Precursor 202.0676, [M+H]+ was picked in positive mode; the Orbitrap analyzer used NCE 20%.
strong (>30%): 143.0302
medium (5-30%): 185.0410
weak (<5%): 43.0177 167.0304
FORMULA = C9H9F2NO2
SMILES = NC(CC(=O)O)c1ccc(F)cc1F
